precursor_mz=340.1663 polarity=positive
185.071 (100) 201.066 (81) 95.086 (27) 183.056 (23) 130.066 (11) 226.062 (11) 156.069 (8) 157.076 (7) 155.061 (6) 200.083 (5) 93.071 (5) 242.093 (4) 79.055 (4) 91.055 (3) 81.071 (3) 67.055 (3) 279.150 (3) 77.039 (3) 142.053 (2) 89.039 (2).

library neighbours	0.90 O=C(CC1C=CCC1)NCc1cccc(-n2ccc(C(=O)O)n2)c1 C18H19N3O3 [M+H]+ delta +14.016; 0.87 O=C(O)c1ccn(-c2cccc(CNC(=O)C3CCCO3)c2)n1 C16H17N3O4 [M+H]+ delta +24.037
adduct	[M+H]+
neutral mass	339.1583
formula	C19H21N3O3
smiles	O=C(CC1=CCCCC1)NCc1cccc(-n2ccc(C(=O)O)n2)c1
instrument	Bruker timsTOF Pro 2
collision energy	40 eV
ccs	183.1
